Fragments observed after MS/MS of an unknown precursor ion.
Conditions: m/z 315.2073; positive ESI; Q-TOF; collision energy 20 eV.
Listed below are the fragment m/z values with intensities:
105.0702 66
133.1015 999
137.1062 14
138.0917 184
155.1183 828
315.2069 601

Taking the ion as [M+H]+, the neutral mass is 315.2073 - 1.0073 = 314.2000 Da.
Only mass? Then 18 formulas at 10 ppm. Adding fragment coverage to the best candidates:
C12H26N8S -0.3 ppm, 51%
C16H27FN2O3 -1.7 ppm, 99%
C19H26N2O2 +1.9 ppm, 99%
C12H23FN8O +6.8 ppm, 99%
C16H30N2O2S -8.8 ppm, 99%
Result: C19H26N2O2 (+1.9 ppm, RDBE 8). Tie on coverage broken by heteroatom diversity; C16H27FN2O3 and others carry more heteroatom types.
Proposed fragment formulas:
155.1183 C8H15N2O+, loss of C11H12O
138.0917 C8H12NO+, loss of C11H15NO
133.1015 C10H13+, loss of C9H14N2O2
105.0702 C8H9+, loss of C11H18N2O2
Interpreted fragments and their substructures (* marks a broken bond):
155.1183 *NC1CCC(=O)NC12CCC2
138.0917 *C1CCC(=O)NC12CCC2
133.1015 *C(C)(C)c1ccccc1C
Compound: Cc1ccccc1C(C)(C)C(=O)NC1CCC(=O)NC12CCC2; Formula: C19H26N2O2
